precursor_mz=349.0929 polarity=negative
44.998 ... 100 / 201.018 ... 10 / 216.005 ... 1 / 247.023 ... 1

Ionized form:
[M+HCOO]-
Proposed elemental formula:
C16H16O6
Peak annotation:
201.018 C11H5O4-
To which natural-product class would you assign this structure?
Shikimates and Phenylpropanoids > Coumarins > Furocoumarins
Compound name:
Oxypeucedanin
Predicted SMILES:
CC(C)(O)C(O)COc1c2ccoc2cc2oc(=O)ccc12
Q: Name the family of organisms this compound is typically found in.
Apiaceae
Which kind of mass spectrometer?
Orbitrap ID-X
CE:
NCE 60%
